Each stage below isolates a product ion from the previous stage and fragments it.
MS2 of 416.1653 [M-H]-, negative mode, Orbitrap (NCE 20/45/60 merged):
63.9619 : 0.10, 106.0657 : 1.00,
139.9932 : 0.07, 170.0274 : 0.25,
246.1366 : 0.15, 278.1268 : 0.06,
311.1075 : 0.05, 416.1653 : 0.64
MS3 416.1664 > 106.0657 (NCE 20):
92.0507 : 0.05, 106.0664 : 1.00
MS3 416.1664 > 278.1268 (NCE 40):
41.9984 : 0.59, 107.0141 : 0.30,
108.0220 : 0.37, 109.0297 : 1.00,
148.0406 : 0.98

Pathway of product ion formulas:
C21H26N3O4S- -(C14H18N2O4S)-> C7H8N-
- Based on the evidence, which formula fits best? C21H27N3O4S
- Which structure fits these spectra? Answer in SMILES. c1cc(C(=O)NCCN2CCOC(C)C2)cc(S(=O)(=O)N(C)c2ccccc2)c1
